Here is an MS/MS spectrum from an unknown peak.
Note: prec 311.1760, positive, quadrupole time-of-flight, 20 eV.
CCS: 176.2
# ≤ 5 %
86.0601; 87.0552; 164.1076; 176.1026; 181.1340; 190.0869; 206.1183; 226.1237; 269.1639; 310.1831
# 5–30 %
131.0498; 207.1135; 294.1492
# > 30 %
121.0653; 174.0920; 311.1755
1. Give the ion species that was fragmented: [M+H]+
2. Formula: C19H22N2O2
3. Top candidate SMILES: COc1cccc(CN2CCNC(=O)CC2c2ccccc2)c1
